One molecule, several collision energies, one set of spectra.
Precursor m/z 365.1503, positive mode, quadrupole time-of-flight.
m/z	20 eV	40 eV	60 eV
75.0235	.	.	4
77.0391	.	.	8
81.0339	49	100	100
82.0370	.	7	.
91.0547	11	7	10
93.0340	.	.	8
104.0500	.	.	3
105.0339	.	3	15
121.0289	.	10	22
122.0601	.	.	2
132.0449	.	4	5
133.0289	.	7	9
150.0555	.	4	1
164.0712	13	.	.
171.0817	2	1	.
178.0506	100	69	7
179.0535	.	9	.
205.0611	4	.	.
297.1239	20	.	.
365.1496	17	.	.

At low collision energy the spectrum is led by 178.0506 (C9H8NO3+); at high energy, 81.0339 (C5H5O+) takes over.
1. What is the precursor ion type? [M+H]+
2. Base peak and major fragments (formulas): 297.1239 C17H17N2O3+, 178.0506 C9H8NO3+, 121.0289 C7H5O2+, 105.0339 C7H5O+, 91.0547 C7H7+, 81.0339 C5H5O+
3. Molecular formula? C21H20N2O4
4. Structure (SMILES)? NC(=O)COc1cccc(C(=O)N(Cc2ccccc2)Cc2ccco2)c1
